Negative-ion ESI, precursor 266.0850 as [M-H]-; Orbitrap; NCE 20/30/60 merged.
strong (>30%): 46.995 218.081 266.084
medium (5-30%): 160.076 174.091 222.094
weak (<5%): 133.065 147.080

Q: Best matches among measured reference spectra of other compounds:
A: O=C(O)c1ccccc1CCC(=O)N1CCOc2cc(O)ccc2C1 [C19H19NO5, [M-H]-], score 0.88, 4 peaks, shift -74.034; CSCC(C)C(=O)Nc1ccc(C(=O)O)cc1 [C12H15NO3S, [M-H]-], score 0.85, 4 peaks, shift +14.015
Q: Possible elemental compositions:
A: C8H18ClN5OS (+0.8 ppm), C10H15F2NO5 (+1.7 ppm), C13H17NO3S (-2.4 ppm); 7 CHNOPSFCl formulas within 5 ppm
Q: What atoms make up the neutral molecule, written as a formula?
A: C13H17NO3S
Q: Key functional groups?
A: carboxylic acid; amide; thioether; benzene ring
Q: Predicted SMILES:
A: CSCCC(NC(=O)c1ccc(C)cc1)C(=O)O
